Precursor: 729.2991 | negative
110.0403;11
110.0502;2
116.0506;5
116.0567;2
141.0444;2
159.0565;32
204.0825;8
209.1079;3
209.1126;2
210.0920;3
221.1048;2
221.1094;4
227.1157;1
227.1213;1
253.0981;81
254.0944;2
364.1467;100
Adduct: [2M-H]-
Neutral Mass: 365.1540
Formula: C21H20FN3O2
Fragments: 364.1467 C21H19FN3O2-, 253.0981 C15H13N2O2-, 159.0565 C9H7N2O-
Name: N-(4-fluorophenyl)-1-(1H-indole-2-carbonyl)piperidine-4-carboxamide
Smiles: O=C(Nc1ccc(F)cc1)C1CCN(C(=O)c2cc3ccccc3[nH]2)CC1
Instrument: Bruker timsTOF Pro 2
Collision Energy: 60 eV
Ccs: 265.0
